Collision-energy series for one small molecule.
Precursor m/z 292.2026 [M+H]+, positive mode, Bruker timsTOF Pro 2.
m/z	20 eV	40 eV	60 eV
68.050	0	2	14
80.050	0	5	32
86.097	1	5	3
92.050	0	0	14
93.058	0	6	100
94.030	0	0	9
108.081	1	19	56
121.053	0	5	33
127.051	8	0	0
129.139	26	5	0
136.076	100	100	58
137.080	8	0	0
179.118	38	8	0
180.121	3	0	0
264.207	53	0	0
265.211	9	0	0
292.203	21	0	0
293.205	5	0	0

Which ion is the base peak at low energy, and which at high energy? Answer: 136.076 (C8H10NO+) and 93.058 (C6H7N+), respectively.
Major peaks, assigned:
264.207 C15H26N3O+; 179.118 C10H15N2O+; 136.076 C8H10NO+; 129.139 C7H17N2+; 121.053 C7H7NO+; 108.081 C7H10N+; 93.058 C6H7N+; 92.050 C6H6N+
So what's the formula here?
C16H25N3O2
Translate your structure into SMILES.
CC(C)CC1C(=O)NCCN1C(=O)c1cc[nH]c1C(C)C
